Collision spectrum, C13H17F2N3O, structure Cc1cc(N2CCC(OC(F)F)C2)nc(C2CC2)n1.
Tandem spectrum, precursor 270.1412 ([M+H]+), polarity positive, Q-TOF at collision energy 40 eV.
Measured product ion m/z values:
202.134 100 C12H16N3+
162.103 72 C9H12N3+
270.142 23 C13H18F2N3O+
133.077 7
175.119 5
94.066 4
135.092 3
160.088 3
